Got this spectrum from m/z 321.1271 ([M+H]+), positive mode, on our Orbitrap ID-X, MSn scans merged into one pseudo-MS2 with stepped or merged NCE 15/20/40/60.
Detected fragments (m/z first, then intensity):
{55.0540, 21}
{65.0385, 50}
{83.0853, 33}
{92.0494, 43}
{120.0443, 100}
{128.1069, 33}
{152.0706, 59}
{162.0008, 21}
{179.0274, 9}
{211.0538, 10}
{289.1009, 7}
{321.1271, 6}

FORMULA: C16H20N2O3S
GROUPS: ester, amide, methoxy, aniline nitrogen, benzene ring
SMILES: COC(=O)c1ccccc1NC(=S)NC(=O)C1CCCCC1
